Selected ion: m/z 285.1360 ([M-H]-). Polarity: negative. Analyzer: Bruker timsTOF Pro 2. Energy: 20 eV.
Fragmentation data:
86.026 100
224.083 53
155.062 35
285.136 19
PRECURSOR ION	C15H17N4O2-
FRAGMENTS	224.083 C13H10N3O-; 155.062 C10H7N2-; 86.026 C3H4NO2-
FORMULA	C15H18N4O2
GROUPS	alcohol, urea, benzene ring, pyrimidine
SMILES	C(O)CNC(=O)NC(C)c1ccc(-c2cncnc2)cc1
